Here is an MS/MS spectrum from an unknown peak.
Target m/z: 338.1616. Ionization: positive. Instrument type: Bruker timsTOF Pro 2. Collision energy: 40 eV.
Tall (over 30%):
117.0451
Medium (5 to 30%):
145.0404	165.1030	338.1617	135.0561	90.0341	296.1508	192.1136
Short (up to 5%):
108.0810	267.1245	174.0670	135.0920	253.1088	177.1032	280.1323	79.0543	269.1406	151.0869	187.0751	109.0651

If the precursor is [M+H]+, then M = 338.1616 - 1.0073 = 337.1543 Da.
formula_candidates=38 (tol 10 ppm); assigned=C18H19N5O2; error=+1.3 ppm; rdbe=12
Fragment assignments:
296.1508 C16H18N5O+, loss of C2H2O
267.1245 C15H15N4O+, loss of C3H5NO
192.1136 C10H14N3O+, loss of C8H6N2O
165.1030 C9H13N2O+, loss of C9H7N3O
145.0404 C8H5N2O+, loss of C10H15N3O
135.0561 C7H7N2O+, loss of C11H13N3O
117.0451 C7H5N2+, loss of C11H15N3O2
108.0810 C7H10N+, loss of C11H10N4O2
90.0341 C6H4N+, loss of C12H16N4O2
Observed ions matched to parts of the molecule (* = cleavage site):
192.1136 *N1CC2CCCC2(c2nnc(C)o2)C1
145.0404 *C(=O)c1cc(C)c(C#N)cn1
117.0451 *c1cc(C)c(C#N)cn1
108.0810 *N1CC2CCCC2(*)C1
Identified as Cc1nnc(C23CCCC2CN(C(=O)c2cc(C)c(C#N)cn2)C3)o1 (molecular formula C18H19N5O2).
